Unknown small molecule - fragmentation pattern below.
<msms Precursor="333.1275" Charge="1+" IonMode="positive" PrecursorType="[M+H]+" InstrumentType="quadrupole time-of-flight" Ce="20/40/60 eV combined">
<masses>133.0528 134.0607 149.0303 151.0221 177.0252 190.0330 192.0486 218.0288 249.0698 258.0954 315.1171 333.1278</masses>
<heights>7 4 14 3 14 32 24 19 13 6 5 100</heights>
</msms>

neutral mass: 332.1195
fragments: 218.0288 C11H8NO2S+; 192.0486 C10H10NOS+; 190.0330 C10H8NOS+
formula: C17H20N2O3S
groups: amide, alcohol, methoxy, benzene ring, thiazole
smiles: COc1ccc(-c2ncc(C(=O)N(C)CC3(CO)CC3)s2)cc1
